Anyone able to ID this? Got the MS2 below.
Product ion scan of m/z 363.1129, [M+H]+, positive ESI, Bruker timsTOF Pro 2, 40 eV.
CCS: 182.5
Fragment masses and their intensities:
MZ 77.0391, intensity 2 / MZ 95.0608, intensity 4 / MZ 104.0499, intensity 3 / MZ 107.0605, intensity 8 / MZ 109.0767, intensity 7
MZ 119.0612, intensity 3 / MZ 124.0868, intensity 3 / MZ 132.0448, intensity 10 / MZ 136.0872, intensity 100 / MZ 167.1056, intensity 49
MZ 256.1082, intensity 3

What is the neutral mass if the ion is [M+H]+? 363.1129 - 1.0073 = 362.1056 Da.
Formula: C16H18N4O4S, +2.1 ppm, RDBE 10 (one of 115 candidates at 10 ppm).
MS2 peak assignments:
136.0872 C7H10N3+, loss of C9H9NO4S
132.0448 C8H6NO+, loss of C8H13N3O3S
109.0767 C6H9N2+, loss of C10H10N2O4S
107.0605 C6H7N2+, loss of C10H12N2O4S
95.0608 C5H7N2+, loss of C11H12N2O4S
The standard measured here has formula C16H18N4O4S and structure Cn1cc(C2CN(S(=O)(=O)Cc3noc4ccccc34)CCO2)cn1.
